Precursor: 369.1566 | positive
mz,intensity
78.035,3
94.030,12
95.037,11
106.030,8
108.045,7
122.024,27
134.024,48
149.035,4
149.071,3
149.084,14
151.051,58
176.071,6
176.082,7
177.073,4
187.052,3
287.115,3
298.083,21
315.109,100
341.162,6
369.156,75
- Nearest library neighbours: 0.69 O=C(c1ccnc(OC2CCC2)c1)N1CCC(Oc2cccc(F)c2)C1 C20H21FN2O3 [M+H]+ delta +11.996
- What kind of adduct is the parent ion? [M+H]+
- Which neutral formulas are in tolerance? C12H20N10O2S (+0.5 ppm), C19H20N4O4 (+2.4 ppm), C10H19F3N10S (+7.1 ppm); 82 CHNOPSFCl formulas within 10 ppm
- Provide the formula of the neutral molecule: C19H20N4O4
- Looking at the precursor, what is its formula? C19H21N4O4+
- Canonical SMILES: C12CC(C1c1ocnc1C(N)=O)N(C(=O)c1ccnc(OC3CCC3)c1)C2
- Which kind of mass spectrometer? Bruker timsTOF Pro 2
- CE: stepped 20/40/60 eV
- Collision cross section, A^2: 183.2
